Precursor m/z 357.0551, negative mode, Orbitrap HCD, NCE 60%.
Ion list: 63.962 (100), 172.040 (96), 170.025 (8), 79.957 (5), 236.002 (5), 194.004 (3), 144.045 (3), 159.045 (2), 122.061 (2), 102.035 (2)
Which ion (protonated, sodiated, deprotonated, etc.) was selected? [M-H]-. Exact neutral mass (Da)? 358.0623. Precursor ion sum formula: C17H13N2O5S-. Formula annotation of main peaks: 236.002 C10H6NO4S-; 194.004 C9H6O3S-; 79.957 O3S-; 63.962 O2S-. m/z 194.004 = C9H6O3S-. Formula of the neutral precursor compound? C17H14N2O5S. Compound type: Benzenoids > Naphthalenes > Naphthalene sulfonic acids and derivatives. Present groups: phenol, sulfonic acid, benzene ring. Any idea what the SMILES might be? Cc1ccc(O)c(N=Nc2c(O)cc(S(=O)(=O)O)c3ccccc23)c1. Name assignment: Calmagite.
